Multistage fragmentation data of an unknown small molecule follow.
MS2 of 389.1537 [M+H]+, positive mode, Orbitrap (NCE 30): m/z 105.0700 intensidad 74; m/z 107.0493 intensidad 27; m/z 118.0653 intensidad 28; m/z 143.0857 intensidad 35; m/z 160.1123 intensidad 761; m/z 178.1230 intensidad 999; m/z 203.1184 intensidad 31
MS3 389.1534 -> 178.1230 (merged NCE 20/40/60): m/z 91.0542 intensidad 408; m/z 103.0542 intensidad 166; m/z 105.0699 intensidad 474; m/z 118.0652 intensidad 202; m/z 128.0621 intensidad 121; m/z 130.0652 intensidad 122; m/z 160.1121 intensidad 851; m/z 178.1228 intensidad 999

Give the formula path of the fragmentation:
C20H25N2O4S+ -(C9H9NO3S)-> C11H16NO+
Question: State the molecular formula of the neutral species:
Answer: C20H24N2O4S
Question: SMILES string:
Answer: CC1CN(C(=O)NCc2ccc(S(C)(=O)=O)cc2)CC(c2ccccc2)O1
